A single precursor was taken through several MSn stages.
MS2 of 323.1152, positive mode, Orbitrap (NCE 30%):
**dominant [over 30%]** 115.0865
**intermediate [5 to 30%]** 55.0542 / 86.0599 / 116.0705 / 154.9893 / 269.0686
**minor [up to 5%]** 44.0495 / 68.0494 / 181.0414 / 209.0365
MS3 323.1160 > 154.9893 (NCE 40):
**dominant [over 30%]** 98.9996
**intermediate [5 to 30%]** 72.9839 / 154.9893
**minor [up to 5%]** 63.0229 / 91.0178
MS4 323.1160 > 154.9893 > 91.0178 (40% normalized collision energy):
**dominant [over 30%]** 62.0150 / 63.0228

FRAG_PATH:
C16H20ClN2O3+ -(C9H16N2O)-> C7H4ClO2+ -(CHClO)-> C6H3O+
{"adduct": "[M+H]+", "formula": "C16H19ClN2O3", "smiles": "CNC(=O)C1CN(C(=O)c2c(Cl)cccc2OCC2CC2)C1"}
